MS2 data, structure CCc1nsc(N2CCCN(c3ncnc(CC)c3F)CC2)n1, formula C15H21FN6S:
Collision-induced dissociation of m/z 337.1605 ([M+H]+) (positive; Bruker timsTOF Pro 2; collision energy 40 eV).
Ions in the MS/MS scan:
113.017 / 22 C4H5N2S+
115.033 / 27 C4H7N2S+
141.048 / 28 C6H9N2S+
154.078 / 78 C7H9FN3+
168.093 / 24 C8H11FN3+
170.075 / 33 C7H12N3S+
180.093 / 32 C9H11FN3+
182.109 / 100 C9H13FN3+
